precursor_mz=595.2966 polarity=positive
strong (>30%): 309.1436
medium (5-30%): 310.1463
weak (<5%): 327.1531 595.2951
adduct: [2M+Na]+
neutral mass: 286.1542
formula: C14H18N6O
fragments: 309.1436 C14H18N6NaO+
instrument: Bruker timsTOF Pro 2
collision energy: stepped 20/40/60 eV
ccs: 286.3
